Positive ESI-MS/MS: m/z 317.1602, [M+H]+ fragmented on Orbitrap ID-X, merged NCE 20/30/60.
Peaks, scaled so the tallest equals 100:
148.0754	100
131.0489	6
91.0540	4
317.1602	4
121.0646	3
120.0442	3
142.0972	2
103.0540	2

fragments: 148.0754 C9H10NO+, 131.0489 C9H7O+, 121.0646 C8H9O+, 120.0442 C7H6NO+, 91.0540 C7H7+
diagnostic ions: 91.0540 = benzyl/tropylium
formula: C16H20N4O3
rdbe: 9
groups: amide; methoxy; secondary amine; benzene ring; pyrazole
smiles: COCCn1cc(NC(=O)C2NCCOc3ccccc32)cn1
